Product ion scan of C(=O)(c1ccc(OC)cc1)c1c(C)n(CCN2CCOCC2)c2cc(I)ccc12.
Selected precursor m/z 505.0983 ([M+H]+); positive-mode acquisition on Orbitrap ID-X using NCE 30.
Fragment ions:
100.0755 2 C5H10NO+
114.0912 11 C6H12NO+
135.0439 100 C8H7O2+
